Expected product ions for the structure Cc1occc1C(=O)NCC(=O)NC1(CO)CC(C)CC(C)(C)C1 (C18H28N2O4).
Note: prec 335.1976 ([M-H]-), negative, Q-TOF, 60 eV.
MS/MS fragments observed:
81.034; 100
94.029; 16
99.019; 35
99.022; 15
108.046; 44
120.045; 23
121.027; 8
123.031; 8
135.032; 10
136.040; 24
138.054; 15
164.037; 11
Ion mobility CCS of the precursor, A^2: 181.3
